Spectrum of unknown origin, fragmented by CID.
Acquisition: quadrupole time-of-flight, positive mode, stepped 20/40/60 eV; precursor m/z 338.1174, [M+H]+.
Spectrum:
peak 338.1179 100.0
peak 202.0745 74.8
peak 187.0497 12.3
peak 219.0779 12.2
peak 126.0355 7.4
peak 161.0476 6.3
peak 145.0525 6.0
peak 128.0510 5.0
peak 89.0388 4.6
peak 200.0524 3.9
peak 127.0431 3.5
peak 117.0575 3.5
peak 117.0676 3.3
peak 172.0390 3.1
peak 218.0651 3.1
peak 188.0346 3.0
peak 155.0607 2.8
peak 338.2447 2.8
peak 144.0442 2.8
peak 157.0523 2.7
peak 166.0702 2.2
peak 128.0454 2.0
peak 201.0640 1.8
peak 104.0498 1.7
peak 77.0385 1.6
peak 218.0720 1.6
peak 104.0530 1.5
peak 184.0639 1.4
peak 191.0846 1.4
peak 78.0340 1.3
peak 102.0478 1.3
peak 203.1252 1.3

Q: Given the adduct [M+H]+, what is the neutral mass? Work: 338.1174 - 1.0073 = 337.1101 Da.
Even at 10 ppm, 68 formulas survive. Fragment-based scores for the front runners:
C13H13F2N7O2 +0.7 ppm, 97%
C14H17FN5O2P -0.8 ppm, 97%
C15H19N3O4S +1.5 ppm, 98%
C9H20N7O3PS +4.5 ppm, 93%
Fragment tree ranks C15H19N3O4S first (+1.5 ppm, RDBE 8).
Major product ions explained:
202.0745 C11H10N2O2+, loss of C4H10NO2S
187.0497 C10H7N2O2+, loss of C5H13NO2S
145.0525 C9H7NO+, loss of C6H13N2O3S
128.0510 C9H6N+, loss of C6H14N2O4S
126.0355 C9H4N+, loss of C6H16N2O4S
Correct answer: CCN(CC)S(=O)(=O)c1ccc2nc(O)cc(C(=O)NC)c2c1 with formula C15H19N3O4S
